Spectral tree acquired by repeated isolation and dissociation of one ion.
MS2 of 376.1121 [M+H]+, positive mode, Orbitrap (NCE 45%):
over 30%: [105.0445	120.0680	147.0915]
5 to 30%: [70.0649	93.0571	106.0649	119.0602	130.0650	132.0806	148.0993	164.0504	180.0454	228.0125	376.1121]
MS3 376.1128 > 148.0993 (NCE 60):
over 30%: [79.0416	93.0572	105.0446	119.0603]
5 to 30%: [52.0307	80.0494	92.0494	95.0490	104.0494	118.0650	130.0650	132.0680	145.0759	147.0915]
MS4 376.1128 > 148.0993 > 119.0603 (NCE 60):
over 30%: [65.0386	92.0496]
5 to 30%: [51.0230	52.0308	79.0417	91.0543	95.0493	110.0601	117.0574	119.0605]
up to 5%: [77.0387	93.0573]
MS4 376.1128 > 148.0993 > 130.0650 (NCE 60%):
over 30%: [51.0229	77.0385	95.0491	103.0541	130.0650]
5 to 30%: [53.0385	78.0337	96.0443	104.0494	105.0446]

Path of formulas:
C18H19FN3O3S+ -(C9H7FNO3S)-> C9H12N2+ -(C2H5)-> C7H7N2+
C18H19FN3O3S+ -(C9H7FNO3S)-> C9H12N2+ -(H4N)-> C9H8N+
Anyone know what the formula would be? C18H18FN3O3S. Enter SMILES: O=C1CCc2cc(S(=O)(=O)N3CCCC3c3cccnc3)c(F)cc2N1.
